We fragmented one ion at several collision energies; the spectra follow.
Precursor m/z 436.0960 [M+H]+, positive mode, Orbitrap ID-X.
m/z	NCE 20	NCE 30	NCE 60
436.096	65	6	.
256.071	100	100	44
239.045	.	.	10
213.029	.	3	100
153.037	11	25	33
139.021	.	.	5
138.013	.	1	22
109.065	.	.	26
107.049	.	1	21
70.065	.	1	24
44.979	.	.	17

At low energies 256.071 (C11H12F2N3S+) dominates the spectrum; 213.029 (C9H7F2N2S+) does so at high energies.
Fragments	256.071 C11H12F2N3S+, 213.029 C9H7F2N2S+, 153.037 C8H9OS+, 109.065 C7H9O+, 107.049 C7H7O+, 70.065 C4H8N+, 44.979 CHS+
Formula	C20H19F2N3O2S2
Smiles	COc1ccc(SCC(=O)N2CCN(c3nc4c(F)cc(F)cc4s3)CC2)cc1
